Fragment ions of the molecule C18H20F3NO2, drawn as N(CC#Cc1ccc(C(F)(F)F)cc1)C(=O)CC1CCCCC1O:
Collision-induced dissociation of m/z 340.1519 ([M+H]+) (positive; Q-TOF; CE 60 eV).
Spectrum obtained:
**TALL [> 30 %]** 81.071 95.086 133.045 183.042
**MEDIUM [5–30 %]** 67.055 77.040 79.055 93.071 123.081 143.030 163.036 164.043 182.034
**SHORT [≤ 5 %]** 91.055 105.070
Ion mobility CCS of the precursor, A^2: 192.5
